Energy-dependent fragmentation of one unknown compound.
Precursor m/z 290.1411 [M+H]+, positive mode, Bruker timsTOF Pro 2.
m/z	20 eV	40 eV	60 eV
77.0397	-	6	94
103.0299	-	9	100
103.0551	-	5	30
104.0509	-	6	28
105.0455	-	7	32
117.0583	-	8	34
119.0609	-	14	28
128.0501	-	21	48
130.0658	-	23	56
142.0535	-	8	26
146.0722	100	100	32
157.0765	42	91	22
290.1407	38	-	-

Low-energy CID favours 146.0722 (C8H8N3+), whereas high-energy CID favours 103.0299 (C6H3N2+).
Major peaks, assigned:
157.0765 C10H9N2+, 146.0722 C8H8N3+, 142.0535 C9H6N2+, 128.0501 C9H6N+, 119.0609 C7H7N2+, 105.0455 C6H5N2+, 104.0509 C7H6N+, 103.0299 C6H3N2+
Molecular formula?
C17H15N5
Candidate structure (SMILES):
CN(Cc1cnn(-c2ccccc2)c1)c1ccc(C#N)cn1
